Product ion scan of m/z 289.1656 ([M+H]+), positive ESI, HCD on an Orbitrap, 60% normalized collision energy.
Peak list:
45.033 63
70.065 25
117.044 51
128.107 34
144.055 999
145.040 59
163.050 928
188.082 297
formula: C15H20N4O2
smiles: CC1COCCN1CCNC(=O)c1cn2ccccc2n1
